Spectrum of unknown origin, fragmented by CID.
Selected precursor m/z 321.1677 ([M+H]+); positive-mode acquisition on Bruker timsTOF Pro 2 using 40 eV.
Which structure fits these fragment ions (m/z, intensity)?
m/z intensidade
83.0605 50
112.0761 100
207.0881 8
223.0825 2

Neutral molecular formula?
C14H20N6O3
Predicted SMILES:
Cc1nonc1C(=O)NCC1OCCN(C)C1c1cncn1C
